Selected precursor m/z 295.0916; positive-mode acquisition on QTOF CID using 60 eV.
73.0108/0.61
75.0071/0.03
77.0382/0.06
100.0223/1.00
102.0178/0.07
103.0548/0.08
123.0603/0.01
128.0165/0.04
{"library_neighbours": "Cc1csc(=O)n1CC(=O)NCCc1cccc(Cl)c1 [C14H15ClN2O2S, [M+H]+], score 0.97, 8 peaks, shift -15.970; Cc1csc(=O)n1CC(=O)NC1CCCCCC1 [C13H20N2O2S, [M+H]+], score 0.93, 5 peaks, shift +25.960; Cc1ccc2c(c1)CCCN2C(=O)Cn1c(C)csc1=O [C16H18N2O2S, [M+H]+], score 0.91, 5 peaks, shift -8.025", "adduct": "[M+H]+", "candidate_formulas": "C14H15FN2O2S (+1.7 ppm), C6H14ClF3N6O2 (+8.3 ppm), C11H17Cl2FN4 (+9.8 ppm); 48 CHNOPSFCl formulas within 10 ppm", "formula": "C14H15FN2O2S", "precursor_ion": "C14H16FN2O2S+", "fragments": "128.0165 C5H6NOS+, 77.0382 C6H5+", "diagnostic_ions": "77.0382 = phenyl", "smiles": "c1cc(F)ccc1CCNC(=O)Cn1c(C)csc1=O"}
